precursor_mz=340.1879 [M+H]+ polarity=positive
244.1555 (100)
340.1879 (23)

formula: C17H21N7O
precursor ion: C17H22N7O+
fragments: 244.1555 C13H18N5+
smiles: Cc1nc(N2CCC(Cn3cnccc3=O)CC2)c2cnn(C)c2n1
name: 3-[(1-{1,6-dimethyl-1H-pyrazolo[3,4-d]pyrimidin-4-yl}piperidin-4-yl)methyl]-3,4-dihydropyrimidin-4-one
instrument: Orbitrap ID-X
collision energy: NCE 20%
